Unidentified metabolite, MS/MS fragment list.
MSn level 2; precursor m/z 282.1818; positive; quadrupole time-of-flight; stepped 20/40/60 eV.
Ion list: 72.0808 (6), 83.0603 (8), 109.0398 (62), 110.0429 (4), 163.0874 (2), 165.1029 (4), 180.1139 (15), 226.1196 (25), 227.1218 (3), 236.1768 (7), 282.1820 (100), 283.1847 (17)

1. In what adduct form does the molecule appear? [M+H]+
2. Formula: C14H23N3O3
3. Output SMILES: Cc1c(C(=O)NC(C(=O)O)C(C)C)cnn1CC(C)C
